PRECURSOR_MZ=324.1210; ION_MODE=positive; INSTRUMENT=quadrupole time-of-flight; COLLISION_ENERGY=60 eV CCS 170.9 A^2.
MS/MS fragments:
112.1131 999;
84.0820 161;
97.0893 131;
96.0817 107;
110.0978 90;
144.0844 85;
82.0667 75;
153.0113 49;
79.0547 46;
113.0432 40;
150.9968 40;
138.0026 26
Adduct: [M+H]+
Formula: C15H21N3OS2
Smiles: CCn1c(SCC2CCCN(C)C2)nc2ccsc2c1=O
